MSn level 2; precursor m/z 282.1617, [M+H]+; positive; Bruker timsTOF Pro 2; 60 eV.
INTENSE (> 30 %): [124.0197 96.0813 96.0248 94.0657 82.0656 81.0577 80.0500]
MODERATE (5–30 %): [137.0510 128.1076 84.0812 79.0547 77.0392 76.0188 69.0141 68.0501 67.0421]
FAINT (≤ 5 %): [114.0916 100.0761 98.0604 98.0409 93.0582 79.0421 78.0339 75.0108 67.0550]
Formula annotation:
C14H20FN3O2
Which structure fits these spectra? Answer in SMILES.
COC1CC(CN(C)C(=O)c2ccncc2F)N(C)C1
